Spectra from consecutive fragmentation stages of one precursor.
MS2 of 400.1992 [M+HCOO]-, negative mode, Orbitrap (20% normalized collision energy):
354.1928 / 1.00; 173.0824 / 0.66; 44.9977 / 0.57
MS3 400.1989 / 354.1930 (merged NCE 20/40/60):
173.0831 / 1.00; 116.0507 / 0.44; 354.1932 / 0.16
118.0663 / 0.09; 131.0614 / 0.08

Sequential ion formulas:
C20H26N5O4-, minus CH2O2 gives C19H24N5O2-
FORMULA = C19H25N5O2
SMILES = Cc1ccc(-c2nnn(CC(=O)NC3CCCC34CCOCC4)n2)cc1
